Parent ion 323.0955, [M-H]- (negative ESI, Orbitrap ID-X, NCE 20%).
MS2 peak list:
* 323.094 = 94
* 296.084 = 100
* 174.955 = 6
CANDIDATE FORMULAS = C19H17ClN2O (-0.5 ppm), C11H19Cl2FN6 (-1.4 ppm), C8H19ClF2N4O5 (+4.9 ppm); 33 CHNOPSFCl formulas within 5 ppm
FORMULA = C19H17ClN2O
NEUTRAL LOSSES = CHN (hydrogen cyanide) to 296.084
SMILES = N#CC1(c2ccc(NC(=O)c3ccc(Cl)cc3)cc2)CCCC1
